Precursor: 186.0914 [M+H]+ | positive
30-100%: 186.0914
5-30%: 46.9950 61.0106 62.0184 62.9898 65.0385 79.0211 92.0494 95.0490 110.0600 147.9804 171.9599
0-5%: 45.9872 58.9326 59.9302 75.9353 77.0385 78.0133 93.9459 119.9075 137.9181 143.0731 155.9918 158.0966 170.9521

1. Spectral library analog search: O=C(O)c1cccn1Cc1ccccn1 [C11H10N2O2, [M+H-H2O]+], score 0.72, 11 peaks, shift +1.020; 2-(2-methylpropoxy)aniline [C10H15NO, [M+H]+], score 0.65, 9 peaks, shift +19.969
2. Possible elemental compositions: C12H11NO (+0.3 ppm), C4H13ClFN5 (-1.2 ppm)
3. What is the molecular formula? C12H11NO
4. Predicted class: Pyridines and derivatives / Hydropyridines
5. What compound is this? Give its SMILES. c1cc(C)cn(-c2ccccc2)c1=O
6. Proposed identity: Pirfenidone
7. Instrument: Orbitrap ID-X
8. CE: merged NCE 20/60
